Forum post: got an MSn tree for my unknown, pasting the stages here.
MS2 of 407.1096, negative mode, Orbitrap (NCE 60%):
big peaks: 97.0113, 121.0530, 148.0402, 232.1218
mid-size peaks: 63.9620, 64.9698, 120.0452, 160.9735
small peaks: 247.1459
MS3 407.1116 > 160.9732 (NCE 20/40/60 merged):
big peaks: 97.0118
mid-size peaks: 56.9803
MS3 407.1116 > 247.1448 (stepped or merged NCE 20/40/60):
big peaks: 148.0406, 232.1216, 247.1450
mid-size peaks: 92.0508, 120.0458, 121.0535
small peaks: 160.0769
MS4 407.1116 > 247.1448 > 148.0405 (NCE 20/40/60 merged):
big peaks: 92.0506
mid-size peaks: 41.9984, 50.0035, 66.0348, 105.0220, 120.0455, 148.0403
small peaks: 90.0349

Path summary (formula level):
C19H23N2O4S2- -(C14H18N2O2)-> C5H5O2S2-
C19H23N2O4S2- -(C5H4O2S2)-> C14H19N2O2- -(C6H13N)-> C8H6NO2-
1. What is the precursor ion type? [M-H]-
2. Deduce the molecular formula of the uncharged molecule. C19H24N2O4S2
3. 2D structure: COc1ccc(NC(=O)C2CCCN(S(=O)(=O)c3ccc(C)s3)C2)cc1C
